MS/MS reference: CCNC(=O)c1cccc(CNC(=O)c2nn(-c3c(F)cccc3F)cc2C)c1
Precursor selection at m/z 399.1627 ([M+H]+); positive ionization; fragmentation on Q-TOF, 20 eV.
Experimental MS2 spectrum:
DOMINANT (above 30% of base peak): 162.092, 354.106, 399.163. INTERMEDIATE (5-30%): 119.049, 221.052. MINOR (below 5%): 311.100, 356.157, 382.137.
CCS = 189.1
